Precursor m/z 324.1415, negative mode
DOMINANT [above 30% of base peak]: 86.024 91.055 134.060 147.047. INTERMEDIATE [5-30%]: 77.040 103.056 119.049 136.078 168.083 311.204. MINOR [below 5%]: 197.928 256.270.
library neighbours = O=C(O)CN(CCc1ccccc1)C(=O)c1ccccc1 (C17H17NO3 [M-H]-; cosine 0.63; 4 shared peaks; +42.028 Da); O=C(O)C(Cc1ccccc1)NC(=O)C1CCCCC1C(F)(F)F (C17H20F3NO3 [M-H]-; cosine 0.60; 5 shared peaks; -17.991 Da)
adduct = [M-H]-
candidate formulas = C17H21F2NO3 (-0.5 ppm), C7H19F4N7O3 (+0.7 ppm), C12H25ClFN5S (-4.8 ppm), C11H24ClN5O4 (-8.9 ppm); 33 CHNOPSFCl formulas within 10 ppm
formula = C17H21F2NO3
precursor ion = C17H20F2NO3-
fragments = 134.060 C8H8NO-, 91.055 C7H7-, 86.024 C3H4NO2-
smiles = CN(C(=O)C1CCC(F)(F)CC1)C(Cc1ccccc1)C(=O)O
instrument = Bruker timsTOF Pro 2
collision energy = 60 eV
ccs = 174.9
